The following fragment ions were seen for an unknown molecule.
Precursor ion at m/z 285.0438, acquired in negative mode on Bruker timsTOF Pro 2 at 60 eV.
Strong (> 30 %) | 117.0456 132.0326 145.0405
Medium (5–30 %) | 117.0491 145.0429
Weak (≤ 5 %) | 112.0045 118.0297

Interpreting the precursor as [M-H]- gives M = 285.0438 + 1.0073, i.e. 286.0511 Da.
At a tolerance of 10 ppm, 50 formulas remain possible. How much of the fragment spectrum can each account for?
C15H11ClN2O2 +0.6 ppm, 100%
C14H11N2O3P +1.2 ppm, 100%
C11H12FN2O4P -2.8 ppm, 100%
C13H10N4O2S -4.8 ppm, 100%
Explained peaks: C15H11ClN2O2 ties C14H11N2O3P. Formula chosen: C15H11ClN2O2 (+0.6 ppm, RDBE 11).
Annotated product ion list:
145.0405 C8H5N2O-, loss of C7H5ClO
132.0326 C7H4N2O-, loss of C8H6ClO
118.0297 C7H4NO-, loss of C8H6ClNO
117.0456 C7H5N2-, loss of C8H5ClO2
Give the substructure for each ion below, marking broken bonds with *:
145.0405 *N1CC(=O)Nc2ccccc21
118.0297 *C(=O)Nc1ccccc1*
Hence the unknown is O=C1CN(C(=O)c2ccc(Cl)cc2)c2ccccc2N1, corresponding to C15H11ClN2O2.
